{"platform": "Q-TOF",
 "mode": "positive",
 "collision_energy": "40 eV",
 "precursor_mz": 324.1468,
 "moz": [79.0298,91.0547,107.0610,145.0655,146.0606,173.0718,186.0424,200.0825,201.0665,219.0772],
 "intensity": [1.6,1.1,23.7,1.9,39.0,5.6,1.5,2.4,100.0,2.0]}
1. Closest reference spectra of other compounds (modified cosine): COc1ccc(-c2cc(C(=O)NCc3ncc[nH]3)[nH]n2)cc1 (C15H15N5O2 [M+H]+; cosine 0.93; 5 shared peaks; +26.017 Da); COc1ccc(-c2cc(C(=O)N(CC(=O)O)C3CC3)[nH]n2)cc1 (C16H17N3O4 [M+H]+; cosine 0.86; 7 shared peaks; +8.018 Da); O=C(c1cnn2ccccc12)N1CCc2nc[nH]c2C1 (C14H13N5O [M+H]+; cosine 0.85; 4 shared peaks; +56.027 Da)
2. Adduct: [M+H]+
3. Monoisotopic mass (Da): 323.1382
4. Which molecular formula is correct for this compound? C17H17N5O2
5. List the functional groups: amide; methoxy; benzene ring; pyrazole
6. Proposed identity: 3-(4-methoxyphenyl)-N-[(1R)-1-(pyrazin-2-yl)ethyl]-1H-pyrazole-5-carboxamide
7. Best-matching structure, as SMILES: COc1ccc(-c2cc(C(=O)NC(C)c3cnccn3)[nH]n2)cc1
